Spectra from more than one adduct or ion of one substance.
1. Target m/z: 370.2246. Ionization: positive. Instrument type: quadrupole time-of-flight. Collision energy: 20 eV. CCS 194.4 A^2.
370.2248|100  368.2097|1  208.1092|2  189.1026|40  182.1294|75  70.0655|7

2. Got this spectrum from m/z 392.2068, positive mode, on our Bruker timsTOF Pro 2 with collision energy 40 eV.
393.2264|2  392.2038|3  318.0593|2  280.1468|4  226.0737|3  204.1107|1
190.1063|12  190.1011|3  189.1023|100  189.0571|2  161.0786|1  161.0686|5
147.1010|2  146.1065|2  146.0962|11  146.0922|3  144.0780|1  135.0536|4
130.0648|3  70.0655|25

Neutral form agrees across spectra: 369.2173 from 370.2246 as [M+H]+; 369.2176 from 392.2068 as [M+Na]+.
Formula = C20H27N5O2
Fragments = from the [M+H]+ precursor, 189.1026 C11H13N2O+, 182.1294 C9H16N3O+, 70.0655 C4H8N+
Smiles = CC(C)c1nc(C2CCCN2C(=O)NC2CCN(c3ccccc3)C2)no1
